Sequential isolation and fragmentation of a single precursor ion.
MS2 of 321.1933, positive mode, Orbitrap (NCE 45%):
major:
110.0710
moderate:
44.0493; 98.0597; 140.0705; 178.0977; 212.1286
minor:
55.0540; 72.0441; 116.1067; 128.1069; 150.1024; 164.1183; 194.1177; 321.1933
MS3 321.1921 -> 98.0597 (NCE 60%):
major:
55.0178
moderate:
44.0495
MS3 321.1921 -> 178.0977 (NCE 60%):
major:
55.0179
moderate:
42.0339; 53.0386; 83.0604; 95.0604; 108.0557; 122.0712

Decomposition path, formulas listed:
C16H25N4O3+ -(C11H17N3O2)-> C5H8NO+
C16H25N4O3+ -(C7H13NO2)-> C9H12N3O+
Adduct: [M+H]+
Formula: C16H24N4O3
Smiles: Cn1cc(N2CC(C(=O)N3CCOCC3(C)C)CCC2=O)cn1
